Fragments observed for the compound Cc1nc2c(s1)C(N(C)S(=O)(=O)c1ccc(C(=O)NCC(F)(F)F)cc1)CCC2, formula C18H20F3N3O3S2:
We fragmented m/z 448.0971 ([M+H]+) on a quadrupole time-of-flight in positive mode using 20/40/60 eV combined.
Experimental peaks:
(448.0991,100) (C18H21F3N3O3S2+) | (167.0643,25) (C8H11N2S+) | (153.0545,24) | (154.0567,17) | (152.0536,12) | (182.0879,9) | (139.0334,6) | (181.0800,4)
Collision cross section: 206.5
